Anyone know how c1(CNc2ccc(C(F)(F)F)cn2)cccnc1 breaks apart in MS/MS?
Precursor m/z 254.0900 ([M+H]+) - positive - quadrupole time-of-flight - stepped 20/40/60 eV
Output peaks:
# mass/charge|Height|Annotation
80.0504|0.04|C5H6N+
92.0504|0.23|C6H6N+
93.0581|0.25|C6H7N+
146.0220|0.05|C6H3F3N+
175.0486|0.04|C7H6F3N2+
214.0784|0.10|C12H9FN3+
234.0846|0.33|C12H10F2N3+
254.0914|1.00|C12H11F3N3+
CCS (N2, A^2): 157.1
